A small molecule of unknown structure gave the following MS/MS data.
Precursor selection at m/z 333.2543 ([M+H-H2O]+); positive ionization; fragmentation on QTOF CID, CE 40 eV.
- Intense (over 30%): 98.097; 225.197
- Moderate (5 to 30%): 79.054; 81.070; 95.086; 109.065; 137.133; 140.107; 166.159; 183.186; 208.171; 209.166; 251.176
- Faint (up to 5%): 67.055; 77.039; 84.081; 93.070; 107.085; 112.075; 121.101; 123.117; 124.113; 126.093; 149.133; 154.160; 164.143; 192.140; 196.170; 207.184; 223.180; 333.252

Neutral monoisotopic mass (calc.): 350.2569. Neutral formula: C20H34N2O3. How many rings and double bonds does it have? 5. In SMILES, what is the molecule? C1CC(C2CCCCCN2C(C)=O)CCN1C(=O)CC1(O)CCCC1.
